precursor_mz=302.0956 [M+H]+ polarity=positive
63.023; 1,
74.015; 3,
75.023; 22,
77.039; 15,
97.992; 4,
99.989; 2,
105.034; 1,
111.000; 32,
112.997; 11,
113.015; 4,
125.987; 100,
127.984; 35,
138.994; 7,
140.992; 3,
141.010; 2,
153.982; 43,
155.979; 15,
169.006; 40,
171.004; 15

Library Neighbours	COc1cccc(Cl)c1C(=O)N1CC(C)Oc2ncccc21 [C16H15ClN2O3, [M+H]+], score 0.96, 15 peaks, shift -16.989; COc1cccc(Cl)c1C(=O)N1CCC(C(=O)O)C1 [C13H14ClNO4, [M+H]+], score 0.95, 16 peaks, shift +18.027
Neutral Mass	301.0881
Formula	C14H17ClFNO3
Diagnostic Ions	77.039 = phenyl
Groups	amide, alcohol, methoxy, benzene ring, piperidine, aryl chloride
Smiles	OCC1(F)CCCN(C(=O)c2c(Cl)cccc2OC)C1
Instrument	Bruker timsTOF Pro 2
Collision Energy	60 eV
Ccs	160.1
